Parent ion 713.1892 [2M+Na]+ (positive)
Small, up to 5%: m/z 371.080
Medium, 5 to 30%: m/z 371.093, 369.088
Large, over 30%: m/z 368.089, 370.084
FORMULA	C16H16ClN5O2
INSTRUMENT	Bruker timsTOF Pro 2
COLLISION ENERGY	40 eV
CCS	245.9
